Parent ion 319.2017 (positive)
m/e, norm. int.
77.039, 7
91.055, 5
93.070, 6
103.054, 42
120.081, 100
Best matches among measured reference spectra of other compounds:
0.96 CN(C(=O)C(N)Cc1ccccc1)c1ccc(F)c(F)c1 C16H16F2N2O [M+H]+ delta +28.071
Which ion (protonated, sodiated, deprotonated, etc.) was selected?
[M+H]+
Top-ranked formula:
C18H26N2O3
Which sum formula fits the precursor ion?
C18H27N2O3+
Fragmentation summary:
120.081 C8H10N+, 103.054 C8H7+, 93.070 C7H9+, 91.055 C7H7+, 77.039 C6H5+
Assign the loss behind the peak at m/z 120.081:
C10H17NO3
Output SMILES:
CC1CCCC(OCC(=O)NC(Cc2ccccc2)C(N)=O)C1
Which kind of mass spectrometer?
Bruker timsTOF Pro 2
Which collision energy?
60 eV
Collision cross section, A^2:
179.7
